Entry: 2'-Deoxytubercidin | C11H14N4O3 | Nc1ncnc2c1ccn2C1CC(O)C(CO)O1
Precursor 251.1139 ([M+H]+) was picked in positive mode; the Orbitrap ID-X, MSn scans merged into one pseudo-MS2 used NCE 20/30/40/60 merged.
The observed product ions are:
251.114	69	C11H15N4O3+
136.050	55
135.066	999	C6H7N4+
118.040	474	C6H4N3+
91.029	51
82.029	55
81.045	63
64.018	194
